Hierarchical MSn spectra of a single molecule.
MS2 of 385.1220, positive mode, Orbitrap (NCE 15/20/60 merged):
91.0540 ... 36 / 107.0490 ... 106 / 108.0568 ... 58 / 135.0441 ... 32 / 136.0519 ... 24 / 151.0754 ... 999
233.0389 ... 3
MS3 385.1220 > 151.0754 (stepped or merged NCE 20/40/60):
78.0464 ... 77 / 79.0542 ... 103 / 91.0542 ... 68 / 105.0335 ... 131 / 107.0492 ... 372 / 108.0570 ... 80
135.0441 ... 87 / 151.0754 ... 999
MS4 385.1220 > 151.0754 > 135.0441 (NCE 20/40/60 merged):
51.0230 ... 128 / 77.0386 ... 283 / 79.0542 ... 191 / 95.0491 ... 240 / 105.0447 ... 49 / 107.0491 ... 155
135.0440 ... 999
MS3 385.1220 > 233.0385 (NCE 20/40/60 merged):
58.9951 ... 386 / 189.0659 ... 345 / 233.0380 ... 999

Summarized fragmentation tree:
C20H21N2O4S+ -(C11H10N2O2S)-> C9H11O2+ -(CH4)-> C8H7O2+
Q: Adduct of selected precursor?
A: [M+H]+
Q: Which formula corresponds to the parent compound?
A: C20H20N2O4S
Q: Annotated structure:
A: c1c(-c2nc(CNCc3ccc(OC)c(OC)c3)cs2)ccc2c1OCO2
